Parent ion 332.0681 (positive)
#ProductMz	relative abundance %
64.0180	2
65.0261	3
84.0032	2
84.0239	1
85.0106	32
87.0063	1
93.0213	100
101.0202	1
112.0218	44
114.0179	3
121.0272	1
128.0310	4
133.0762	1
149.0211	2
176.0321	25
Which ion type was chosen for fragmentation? [M+H]+
Possible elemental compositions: C17H14ClNO4 (-0.9 ppm), C13H12F3N3O2S (+1.8 ppm), C11H16ClF2NO6 (-7.8 ppm), C11H20F2NO2PS2 (-9.9 ppm); 84 CHNOPSFCl formulas within 10 ppm
Based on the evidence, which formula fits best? C13H12F3N3O2S
Deduced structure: O=C(NCCc1cscn1)c1cccc(OCC(F)(F)F)n1
What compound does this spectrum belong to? N-[2-(1,3-thiazol-4-yl)ethyl]-6-(2,2,2-trifluoroethoxy)pyridine-2-carboxamide
MS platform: Bruker timsTOF Pro 2
Energy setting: 60 eV
Collision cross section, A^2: 172.2
